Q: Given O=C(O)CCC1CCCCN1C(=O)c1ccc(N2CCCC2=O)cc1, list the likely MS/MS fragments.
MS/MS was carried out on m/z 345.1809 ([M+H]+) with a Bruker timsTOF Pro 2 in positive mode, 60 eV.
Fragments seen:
| peak | m/z | int | Annotation |
| --- | --- | --- | --- |
| 1 | 188.071 | 100 | C11H10NO2+ |
| 2 | 160.077 | 83 | C10H10NO+ |
| 3 | 132.046 | 21 | C8H6NO+ |
| 4 | 120.045 | 19 | C7H6NO+ |
| 5 | 117.058 | 17 | C8H7N+ |
| 6 | 104.050 | 15 | C7H6N+ |
| 7 | 115.055 | 11 | C9H7+ |
| 8 | 132.081 | 9 | C9H10N+ |
Collision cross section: 186.5
